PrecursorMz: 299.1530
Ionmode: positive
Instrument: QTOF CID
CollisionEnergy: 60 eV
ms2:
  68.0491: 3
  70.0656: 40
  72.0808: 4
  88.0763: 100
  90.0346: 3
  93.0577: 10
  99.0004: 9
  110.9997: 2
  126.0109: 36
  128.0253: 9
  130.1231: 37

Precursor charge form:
[M+H]+
Monoisotopic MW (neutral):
298.1448
Fragment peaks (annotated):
130.1231 C7H16NO+, 126.0109 C6H5ClN+, 93.0577 C6H7N+, 88.0763 C4H10NO+, 70.0656 C4H8N+
Anyone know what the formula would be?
C15H23ClN2O2
IHD?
5
Top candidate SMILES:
CC(O)CN(CCC(=O)Nc1ccccc1Cl)C(C)C
